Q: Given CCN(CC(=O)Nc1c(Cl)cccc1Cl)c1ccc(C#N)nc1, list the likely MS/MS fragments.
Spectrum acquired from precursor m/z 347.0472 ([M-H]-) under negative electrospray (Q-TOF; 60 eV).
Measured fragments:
103.030,999 | 123.996,103 | 118.041,91 | 132.057,54 | 146.073,31 | 159.970,29 | 157.030,20
